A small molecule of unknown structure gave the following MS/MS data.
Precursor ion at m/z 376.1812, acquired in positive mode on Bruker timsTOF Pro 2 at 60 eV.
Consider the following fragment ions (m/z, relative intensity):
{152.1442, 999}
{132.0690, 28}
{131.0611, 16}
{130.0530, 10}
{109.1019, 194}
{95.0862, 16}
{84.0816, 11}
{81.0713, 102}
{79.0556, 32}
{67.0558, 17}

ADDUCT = [M+H]+
FORMULA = C18H25N5O2S
SMILES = CS(=O)(=O)c1ccc(-n2nnnc2CN2CCC3(CCCCC3)C2)cc1
